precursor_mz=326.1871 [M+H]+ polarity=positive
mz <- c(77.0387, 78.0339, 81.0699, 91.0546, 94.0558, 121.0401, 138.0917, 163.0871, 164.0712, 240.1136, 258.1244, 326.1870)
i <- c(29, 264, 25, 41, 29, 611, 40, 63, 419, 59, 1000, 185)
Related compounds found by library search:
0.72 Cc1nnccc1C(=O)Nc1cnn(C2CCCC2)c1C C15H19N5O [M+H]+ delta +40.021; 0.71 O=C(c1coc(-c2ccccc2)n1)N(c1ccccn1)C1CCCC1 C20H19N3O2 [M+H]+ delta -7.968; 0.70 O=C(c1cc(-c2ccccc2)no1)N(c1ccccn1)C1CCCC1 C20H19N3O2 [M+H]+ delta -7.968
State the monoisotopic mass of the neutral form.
325.1790
Candidate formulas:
C10H25FN7O2P (+2.1 ppm), C19H23N3O2 (+2.4 ppm), C14H23F4N3O (+6.5 ppm); 28 CHNOPSFCl formulas within 10 ppm
Suggest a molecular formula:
C19H23N3O2
Rings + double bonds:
10
Q: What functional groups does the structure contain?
amide, pyridine
Canonical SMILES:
O=C(c1noc2c1CCCCC2)N(c1ccccn1)C1CCCC1
Which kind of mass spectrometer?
Bruker timsTOF Pro 2
Which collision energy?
20/40/60 eV combined
CCS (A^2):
180.4
